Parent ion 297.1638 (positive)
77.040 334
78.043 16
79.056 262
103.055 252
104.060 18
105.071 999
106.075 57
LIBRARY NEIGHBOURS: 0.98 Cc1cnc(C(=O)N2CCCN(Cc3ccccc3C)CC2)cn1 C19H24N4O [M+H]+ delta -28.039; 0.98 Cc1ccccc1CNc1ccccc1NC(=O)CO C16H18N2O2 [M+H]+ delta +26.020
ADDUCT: [M+H]+
FORMULA: C15H24N2O2S
SMILES: CCS(=O)(=O)NC1CCN(Cc2ccccc2C)CC1
INSTRUMENT: Bruker timsTOF Pro 2
COLLISION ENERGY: 60 eV
CCS: 166.9
